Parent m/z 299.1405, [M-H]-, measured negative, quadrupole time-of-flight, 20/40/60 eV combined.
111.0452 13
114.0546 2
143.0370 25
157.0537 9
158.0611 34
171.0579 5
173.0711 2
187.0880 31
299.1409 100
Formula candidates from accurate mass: C9H22ClFN6O2 (+0.3 ppm), C17H20N2O3 (+1.3 ppm), C15H25O4P (-4.2 ppm); 33 CHNOPSFCl formulas within 10 ppm
Top-ranked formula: C17H20N2O3
Note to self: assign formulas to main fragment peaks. 187.0880 C11H11N2O-; 158.0611 C10H8NO-; 157.0537 C10H7NO-; 143.0370 C9H5NO-; 111.0452 C6H7O2-
Translate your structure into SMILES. COc1cc(CNC(=O)C2CC(C)(O)C2)c2ccccc2n1
